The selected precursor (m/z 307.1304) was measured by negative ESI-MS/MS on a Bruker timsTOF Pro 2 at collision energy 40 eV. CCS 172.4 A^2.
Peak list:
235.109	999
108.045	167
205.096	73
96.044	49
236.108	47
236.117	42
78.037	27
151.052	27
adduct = [M-H]-
formula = C15H20N2O5
smiles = C(CC(=O)O)N(C(=O)c1cc(OC)ccn1)C1CCOCC1
